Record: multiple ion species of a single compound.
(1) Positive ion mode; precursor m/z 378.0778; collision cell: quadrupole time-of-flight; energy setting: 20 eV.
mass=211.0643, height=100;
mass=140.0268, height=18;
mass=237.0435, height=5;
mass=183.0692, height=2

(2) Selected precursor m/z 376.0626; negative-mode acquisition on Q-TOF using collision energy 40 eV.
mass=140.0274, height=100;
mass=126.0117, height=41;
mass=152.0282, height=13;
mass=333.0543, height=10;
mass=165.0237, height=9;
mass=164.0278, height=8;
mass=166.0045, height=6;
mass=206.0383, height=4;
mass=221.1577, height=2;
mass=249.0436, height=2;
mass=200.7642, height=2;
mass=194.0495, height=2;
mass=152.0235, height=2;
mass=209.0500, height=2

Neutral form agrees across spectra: 377.0705 from 378.0778 as [M+H]+, 377.0699 from 376.0626 as [M-H]-.
- Elemental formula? C18H17Cl2N3O2
- Exercise: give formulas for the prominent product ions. from the [M-H]- precursor, 333.0543 C17H15Cl2N2O-; 164.0278 C9H7ClN-; 152.0282 C8H7ClN-; 140.0274 C7H7ClN-; 126.0117 C6H5ClN-
- Which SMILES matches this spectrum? Cc1ccc(Cl)cc1NC(=O)NC1CCN(c2ccccc2Cl)C1=O
